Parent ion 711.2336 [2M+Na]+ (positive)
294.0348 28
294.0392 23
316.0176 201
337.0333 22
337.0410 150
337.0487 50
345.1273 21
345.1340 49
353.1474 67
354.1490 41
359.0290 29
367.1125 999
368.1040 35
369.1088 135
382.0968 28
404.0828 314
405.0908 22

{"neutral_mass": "344.1228", "formula": "C15H24N2O3S2", "smiles": "c1ccsc1S(=O)(=O)N1CCC(C(=O)NC(CC)CC)CC1", "instrument": "Bruker timsTOF Pro 2", "collision_energy": "stepped 20/40/60 eV", "ccs": "258.1"}
